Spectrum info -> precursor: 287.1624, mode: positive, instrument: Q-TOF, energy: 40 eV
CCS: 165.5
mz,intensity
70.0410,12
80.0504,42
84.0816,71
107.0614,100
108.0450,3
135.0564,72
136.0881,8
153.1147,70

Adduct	[M+H]+
Formula	C14H18N6O
Smiles	O=C(c1c[nH]nc1C1CC1)N1CCCCC1c1nnc[nH]1
